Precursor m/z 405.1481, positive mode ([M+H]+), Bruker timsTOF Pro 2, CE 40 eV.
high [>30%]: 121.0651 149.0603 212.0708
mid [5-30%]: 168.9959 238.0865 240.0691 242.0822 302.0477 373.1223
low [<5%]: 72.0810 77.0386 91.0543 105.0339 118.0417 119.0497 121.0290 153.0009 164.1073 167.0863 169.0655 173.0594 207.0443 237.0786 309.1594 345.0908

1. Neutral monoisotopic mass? 404.1406
2. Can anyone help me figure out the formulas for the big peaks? 238.0865 C15H12NO2+, 149.0603 C9H9O2+, 121.0651 C8H9O+
3. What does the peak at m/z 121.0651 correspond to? C8H9O+
4. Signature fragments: 105.0339 = benzoyl, 91.0543 = benzyl/tropylium
5. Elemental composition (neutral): C20H24N2O5S
6. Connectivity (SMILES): CCN(CC)S(=O)(=O)c1cccc(C(=O)NCc2ccc(C(=O)OC)cc2)c1
